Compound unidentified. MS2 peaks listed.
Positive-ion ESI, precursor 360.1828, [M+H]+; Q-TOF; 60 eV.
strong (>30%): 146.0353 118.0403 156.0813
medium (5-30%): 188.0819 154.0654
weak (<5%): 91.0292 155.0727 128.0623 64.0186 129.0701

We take [M+H]+, so the intact neutral weighs 360.1828 - 1.0073 = 359.1755 Da.
Entry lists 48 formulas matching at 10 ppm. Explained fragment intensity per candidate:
C18H22FN5O2 -0.6 ppm, 100%
C19H26N3O2P -2.1 ppm, 100%
C21H21N5O +2.5 ppm, 100%
C20H26ClN3O -2.6 ppm, 100%
Rather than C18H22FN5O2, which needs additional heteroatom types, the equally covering C21H21N5O is selected (+2.5 ppm, RDBE 14).
Explained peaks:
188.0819 C10H10N3O+, loss of C11H12N2
156.0813 C11H10N+, loss of C10H12N4O
154.0654 C11H8N+, loss of C10H14N4O
146.0353 C7H4N3O+, loss of C14H18N2
118.0403 C6H4N3+, loss of C15H18N2O
Candidate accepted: CC(C)n1ncc2cc(C(=O)NCCc3cccc4cccnc34)cnc21, C21H21N5O.
